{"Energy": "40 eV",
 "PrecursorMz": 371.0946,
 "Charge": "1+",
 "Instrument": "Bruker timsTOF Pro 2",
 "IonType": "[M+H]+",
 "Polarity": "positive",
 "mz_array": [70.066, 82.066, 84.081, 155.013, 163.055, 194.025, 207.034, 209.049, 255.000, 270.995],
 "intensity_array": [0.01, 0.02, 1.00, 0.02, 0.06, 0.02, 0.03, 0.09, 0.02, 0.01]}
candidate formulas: C9H22F3N4O2PS2 (-0.2 ppm), C15H19ClN4O3S (+1.8 ppm), C13H24ClN2O4PS (-2.6 ppm), C20H15FO6 (+5.6 ppm), C11H23N4O4PS2 (-6.8 ppm); 155 CHNOPSFCl formulas within 10 ppm
formula: C15H19ClN4O3S
fragments: 209.049 C8H9N4OS+; 84.081 C5H10N+
smiles: COc1ccc(Cl)cc1-n1cc(S(=O)(=O)NC2CCCNC2)cn1
